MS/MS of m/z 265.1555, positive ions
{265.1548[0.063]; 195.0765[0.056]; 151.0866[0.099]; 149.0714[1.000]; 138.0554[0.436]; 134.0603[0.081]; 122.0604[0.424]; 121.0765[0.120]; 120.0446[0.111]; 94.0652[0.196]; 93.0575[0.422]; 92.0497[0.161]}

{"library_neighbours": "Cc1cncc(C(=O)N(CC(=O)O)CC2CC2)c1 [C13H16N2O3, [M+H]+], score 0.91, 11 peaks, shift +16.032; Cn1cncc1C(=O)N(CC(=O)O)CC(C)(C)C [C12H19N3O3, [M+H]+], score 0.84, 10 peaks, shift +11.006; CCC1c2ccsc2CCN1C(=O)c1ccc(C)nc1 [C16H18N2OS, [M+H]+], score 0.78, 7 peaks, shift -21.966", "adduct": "[M+H]+", "formula": "C14H20N2O3", "precursor_ion": "C14H21N2O3+", "fragments": "149.0714 C8H9N2O+, 138.0554 C7H8NO2+, 122.0604 C7H8NO+", "rdbe": "6", "smiles": "Cc1ccc(C(=O)N(CC(=O)O)CC(C)(C)C)cn1", "instrument": "Bruker timsTOF Pro 2", "collision_energy": "40 eV", "ccs": "165.3"}
